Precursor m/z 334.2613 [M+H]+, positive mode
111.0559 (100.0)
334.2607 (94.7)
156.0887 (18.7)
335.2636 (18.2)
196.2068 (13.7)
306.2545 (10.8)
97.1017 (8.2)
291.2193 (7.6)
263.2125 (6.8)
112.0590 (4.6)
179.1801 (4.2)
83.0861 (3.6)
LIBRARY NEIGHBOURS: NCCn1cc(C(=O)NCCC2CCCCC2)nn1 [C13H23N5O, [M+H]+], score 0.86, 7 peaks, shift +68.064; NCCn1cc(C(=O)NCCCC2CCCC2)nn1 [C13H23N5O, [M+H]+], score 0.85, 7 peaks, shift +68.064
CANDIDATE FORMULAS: C15H32FN5O2 (+0.1 ppm), C16H36N3O2P (-1.5 ppm), C18H31N5O (+3.5 ppm), C18H39NS2 (+4.9 ppm); 7 CHNOPSFCl formulas within 10 ppm
FORMULA: C18H31N5O
SMILES: C1CCCCC1C1(CNC(=O)c2cn(CCN)nn2)CCCCC1
INSTRUMENT: Bruker timsTOF Pro 2
COLLISION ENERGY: 20 eV
CCS: 189.1
